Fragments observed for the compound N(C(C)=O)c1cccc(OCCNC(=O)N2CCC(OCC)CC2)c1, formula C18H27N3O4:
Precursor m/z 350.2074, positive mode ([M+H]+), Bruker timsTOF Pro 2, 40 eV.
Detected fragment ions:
84.0812 65 C5H10N+
99.0557 23 C4H7N2O+
112.1125 8 C7H14N+
128.0711 32 C6H10NO2+
130.1230 8 C7H16NO+
153.1026 34 C8H13N2O+
179.0822 16 C9H11N2O2+
199.1445 100 C10H19N2O2+
